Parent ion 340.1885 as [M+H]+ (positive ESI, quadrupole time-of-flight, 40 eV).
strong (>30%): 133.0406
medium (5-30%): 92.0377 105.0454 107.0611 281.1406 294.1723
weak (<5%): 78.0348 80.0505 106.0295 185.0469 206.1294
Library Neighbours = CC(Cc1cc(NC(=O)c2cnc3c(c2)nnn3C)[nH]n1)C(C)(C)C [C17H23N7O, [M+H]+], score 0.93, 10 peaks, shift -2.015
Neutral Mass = 339.1808
Formula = C17H21N7O
Precursor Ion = C17H22N7O+
Fragments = 133.0406 C7H5N2O+; 107.0611 C6H7N2+; 105.0454 C6H5N2+; 92.0377 C5H4N2+
Rdbe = 11
Smiles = n1(C)nnc2cc(C(=O)Nc3cc(C4CCCCCC4)[nH]n3)cnc21
